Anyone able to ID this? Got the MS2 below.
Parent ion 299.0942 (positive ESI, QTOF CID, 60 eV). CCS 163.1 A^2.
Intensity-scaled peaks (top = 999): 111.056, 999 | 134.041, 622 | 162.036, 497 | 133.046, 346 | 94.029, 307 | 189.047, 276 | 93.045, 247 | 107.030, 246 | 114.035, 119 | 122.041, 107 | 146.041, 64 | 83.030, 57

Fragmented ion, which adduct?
[M+H]+
What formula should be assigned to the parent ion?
C15H12FN4O2+
Single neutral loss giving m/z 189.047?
C5H6N2O
Provide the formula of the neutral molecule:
C15H11FN4O2
Q: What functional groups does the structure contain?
amide, phenol, benzene ring, pyridine, pyrazole, aryl fluoride
Candidate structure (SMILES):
O=C(Nc1ncccc1O)c1c[nH]nc1-c1ccccc1F
